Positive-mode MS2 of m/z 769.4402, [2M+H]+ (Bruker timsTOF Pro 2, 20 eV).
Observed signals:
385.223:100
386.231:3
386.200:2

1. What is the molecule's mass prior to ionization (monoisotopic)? 384.2161
2. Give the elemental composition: C21H28N4O3
